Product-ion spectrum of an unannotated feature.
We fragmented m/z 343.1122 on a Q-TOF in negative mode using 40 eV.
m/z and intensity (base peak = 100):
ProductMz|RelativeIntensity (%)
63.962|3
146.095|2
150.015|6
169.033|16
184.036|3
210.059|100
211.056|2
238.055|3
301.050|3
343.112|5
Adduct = [M-H]-
Formula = C18H20N2O3S
Smiles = CCc1ccccc1S(=O)(=O)NC1CCN(c2ccccc2)C1=O
